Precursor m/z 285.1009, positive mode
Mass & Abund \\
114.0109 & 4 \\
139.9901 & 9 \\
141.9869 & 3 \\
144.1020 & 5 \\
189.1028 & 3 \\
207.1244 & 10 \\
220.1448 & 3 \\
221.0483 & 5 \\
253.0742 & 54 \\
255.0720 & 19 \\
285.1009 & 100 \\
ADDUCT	[M+H]+
CANDIDATE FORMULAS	C8H14F2N4O5 (+1.4 ppm), C13H17ClN2O3 (+3.0 ppm), C9H10F2N8O (-3.3 ppm); 31 CHNOPSFCl formulas within 10 ppm
FORMULA	C13H17ClN2O3
PRECURSOR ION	C13H18ClN2O3+
FRAGMENTS	253.0742 C12H14ClN2O2+, 221.0483 C11H10ClN2O+, 144.1020 C7H14NO2+, 139.9901 C6H3ClNO+, 114.0109 C5H5ClN+
RDBE	6
SMILES	c1(Cl)cnccc1C(=O)N1CC(OC)CC1COC
INSTRUMENT	Bruker timsTOF Pro 2
COLLISION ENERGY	20 eV
CCS	162.5
